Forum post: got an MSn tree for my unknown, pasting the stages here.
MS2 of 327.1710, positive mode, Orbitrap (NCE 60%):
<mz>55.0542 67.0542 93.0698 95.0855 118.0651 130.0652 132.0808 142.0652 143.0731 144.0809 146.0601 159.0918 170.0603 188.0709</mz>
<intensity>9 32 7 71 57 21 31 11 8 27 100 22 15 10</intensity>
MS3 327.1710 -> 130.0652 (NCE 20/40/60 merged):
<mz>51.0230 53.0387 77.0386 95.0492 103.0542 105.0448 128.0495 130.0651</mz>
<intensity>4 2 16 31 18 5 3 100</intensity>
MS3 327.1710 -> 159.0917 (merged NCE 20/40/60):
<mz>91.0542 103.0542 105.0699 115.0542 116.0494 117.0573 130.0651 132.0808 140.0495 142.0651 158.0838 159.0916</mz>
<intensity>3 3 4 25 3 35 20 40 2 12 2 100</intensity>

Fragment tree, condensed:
C19H23N2O3+ -(C10H15NO3)-> C9H8N+
C19H23N2O3+ -(C9H12O3)-> C10H11N2+
{"adduct": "[M+H]+", "formula": "C19H22N2O3", "smiles": "O=C(CC1=CCCCC1)NC(Cc1c[nH]c2ccccc12)C(=O)O"}
